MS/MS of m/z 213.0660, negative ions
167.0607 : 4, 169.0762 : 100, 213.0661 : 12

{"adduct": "[M-H]-", "formula": "C12H10N2O2", "fragments": "169.0762 C11H9N2-, 167.0607 C11H7N2-", "neutral_losses": "CO2 (carbon dioxide) to 169.0762; CH2O2 (formic acid (or H2O + CO)) to 167.0607", "smiles": "c1cccc(-c2nccc(C(=O)O)c2N)c1", "instrument": "Orbitrap ID-X", "collision_energy": "NCE 20"}
